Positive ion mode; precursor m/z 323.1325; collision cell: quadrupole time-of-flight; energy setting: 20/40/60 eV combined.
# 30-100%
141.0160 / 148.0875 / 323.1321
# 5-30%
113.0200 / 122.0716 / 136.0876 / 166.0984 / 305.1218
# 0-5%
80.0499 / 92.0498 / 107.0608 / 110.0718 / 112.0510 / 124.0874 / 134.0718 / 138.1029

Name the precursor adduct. [M+H]+. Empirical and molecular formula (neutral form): C15H16F2N4O2. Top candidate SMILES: Cc1n[nH]c(C2CCC(CNC(=O)c3cccc(F)c3F)O2)n1.
